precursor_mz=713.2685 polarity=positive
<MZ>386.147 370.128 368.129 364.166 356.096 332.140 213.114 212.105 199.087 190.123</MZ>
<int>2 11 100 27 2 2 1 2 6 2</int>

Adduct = [2M+Na]+
Formula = C19H23NO3S
Fragments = 368.129 C19H23NNaO3S+
Smiles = CC(C)(C(=O)NCCS(=O)(=O)Cc1ccccc1)c1ccccc1
Instrument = Bruker timsTOF Pro 2
Collision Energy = stepped 20/40/60 eV
Ccs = 267.3
